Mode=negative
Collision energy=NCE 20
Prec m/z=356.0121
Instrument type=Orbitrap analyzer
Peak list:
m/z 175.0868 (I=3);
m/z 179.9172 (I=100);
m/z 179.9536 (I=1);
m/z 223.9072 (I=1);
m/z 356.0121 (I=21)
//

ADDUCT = [M-H]-
NEUTRAL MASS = 357.0202
FORMULA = C15H14Cl3N3O
RDBE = 9
SMILES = Cc1ccnc(C(C)C)c1NC(=O)c1cc(Cl)c(Cl)nc1Cl
